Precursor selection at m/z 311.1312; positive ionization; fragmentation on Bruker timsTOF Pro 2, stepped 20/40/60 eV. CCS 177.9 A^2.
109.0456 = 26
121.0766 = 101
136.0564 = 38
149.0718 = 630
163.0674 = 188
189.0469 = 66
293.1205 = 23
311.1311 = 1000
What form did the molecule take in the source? [M+H]+. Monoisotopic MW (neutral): 310.1230. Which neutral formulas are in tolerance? C11H20ClF5N2 (+1.3 ppm), C17H15FN4O (+3.0 ppm), C12H15F5N4 (+7.2 ppm), C14H19FN4OS (-7.9 ppm), C13H24Cl2N2O2 (+7.9 ppm); 38 CHNOPSFCl formulas within 10 ppm. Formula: C17H15FN4O. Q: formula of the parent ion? C17H16FN4O+. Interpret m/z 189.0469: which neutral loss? C7H10N2. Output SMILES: Cc1ccc(NC(=O)c2ccn(-c3cccc(F)c3)n2)c(C)n1.
